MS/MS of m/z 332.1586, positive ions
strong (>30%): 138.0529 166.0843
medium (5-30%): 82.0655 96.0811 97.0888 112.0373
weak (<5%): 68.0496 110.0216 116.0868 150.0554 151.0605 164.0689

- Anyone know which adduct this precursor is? [M+H]+
- If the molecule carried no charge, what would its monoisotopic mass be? 331.1508
- Give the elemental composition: C15H20F3N3O2
- Predicted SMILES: CN1CC(NC(=O)c2coc(C3CCC3)n2)CCC1C(F)(F)F
- Instrument: Bruker timsTOF Pro 2
- Collision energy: 60 eV
- CCS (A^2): 174.8
